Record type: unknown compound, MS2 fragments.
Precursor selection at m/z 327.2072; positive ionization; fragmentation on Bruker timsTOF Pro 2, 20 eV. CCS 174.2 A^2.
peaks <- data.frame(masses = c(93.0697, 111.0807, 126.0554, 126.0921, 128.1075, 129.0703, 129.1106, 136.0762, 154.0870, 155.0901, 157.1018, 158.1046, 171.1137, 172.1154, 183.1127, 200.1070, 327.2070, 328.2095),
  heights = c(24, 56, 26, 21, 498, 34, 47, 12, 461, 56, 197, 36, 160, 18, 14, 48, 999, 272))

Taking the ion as [M+H]+, the neutral mass is 327.2072 - 1.0073 = 326.1999 Da.
Candidate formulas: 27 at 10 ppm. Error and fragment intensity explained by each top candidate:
C20H26N2O2 +1.5 ppm, 78%
C17H27FN2O3 -2.0 ppm, 64%
C10H27FN8OS -4.1 ppm, 77%
C17H30N2O2S -8.8 ppm, 68%
Record: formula C20H26N2O2; mass accuracy +1.5 ppm; RDBE 9; chosen by fragment support.
Product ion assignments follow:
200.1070 C13H14NO+, loss of C7H13NO
171.1137 C8H15N2O2+, loss of C12H12
157.1018 C12H13+, loss of C8H14N2O2
154.0870 C8H12NO2+, loss of C12H15N
129.0703 C10H9+, loss of C10H18N2O2
128.1075 C7H14NO+, loss of C13H13NO
111.0807 C7H11O+, loss of C13H16N2O
Which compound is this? N-({2',3'-dihydrospiro[cyclopropane-1,1'-inden]-3-yl}methyl)-2-oxa-7-azaspiro[4.4]nonane-7-carboxamide, C20H26N2O2, SMILES O=C(NCC1CC12CCc1ccccc12)N1CCC2(CCOC2)C1.
